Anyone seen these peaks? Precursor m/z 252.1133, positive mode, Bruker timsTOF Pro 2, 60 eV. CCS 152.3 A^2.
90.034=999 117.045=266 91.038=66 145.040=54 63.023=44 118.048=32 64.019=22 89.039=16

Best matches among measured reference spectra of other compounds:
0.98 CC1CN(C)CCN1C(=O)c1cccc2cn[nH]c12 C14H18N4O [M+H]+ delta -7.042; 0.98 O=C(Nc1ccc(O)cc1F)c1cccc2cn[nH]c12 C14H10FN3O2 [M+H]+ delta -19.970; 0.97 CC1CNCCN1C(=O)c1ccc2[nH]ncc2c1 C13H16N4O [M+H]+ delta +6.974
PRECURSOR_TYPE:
[M+H]+
Candidate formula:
C15H13N3O
Assigned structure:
CN(C(=O)c1cccc2cn[nH]c12)c1ccccc1
